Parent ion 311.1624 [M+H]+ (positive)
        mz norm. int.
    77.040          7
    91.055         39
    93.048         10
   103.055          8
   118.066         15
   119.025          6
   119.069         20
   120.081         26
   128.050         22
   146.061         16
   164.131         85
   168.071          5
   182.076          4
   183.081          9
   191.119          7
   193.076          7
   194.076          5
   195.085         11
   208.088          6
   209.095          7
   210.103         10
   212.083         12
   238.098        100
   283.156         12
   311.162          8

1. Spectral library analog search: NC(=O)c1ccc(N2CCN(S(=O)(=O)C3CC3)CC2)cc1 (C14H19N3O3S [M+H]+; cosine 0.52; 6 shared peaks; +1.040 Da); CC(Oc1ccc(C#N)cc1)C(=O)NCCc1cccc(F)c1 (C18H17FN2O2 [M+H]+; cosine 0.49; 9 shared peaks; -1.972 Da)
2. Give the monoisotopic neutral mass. 310.1542
3. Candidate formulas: C16H18N6O (+2.9 ppm), C20H22O3 (-5.7 ppm), C12H24ClFN4O2 (-6.6 ppm), C15H22N2O5 (+7.3 ppm); 32 CHNOPSFCl formulas within 10 ppm
4. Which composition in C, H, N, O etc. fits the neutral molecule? C16H18N6O
5. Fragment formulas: 164.131 C10H16N2+; 146.061 C9H8NO+; 128.050 C9H6N+; 120.081 C8H10N+; 118.066 C8H8N+; 103.055 C8H7+; 91.055 C7H7+; 77.040 C6H5+
6. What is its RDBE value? 11
7. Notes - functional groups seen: amide, tertiary amine, benzene ring, pyridine
8. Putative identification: N-{4-[2-(dimethylamino)ethyl]phenyl}-[1,2,3,4]tetrazolo[1,5-a]pyridine-8-carboxamide
9. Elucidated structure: CN(C)CCc1ccc(NC(=O)c2cccn3nnnc23)cc1
10. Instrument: Bruker timsTOF Pro 2
11. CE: stepped 20/40/60 eV
12. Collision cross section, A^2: 179.1
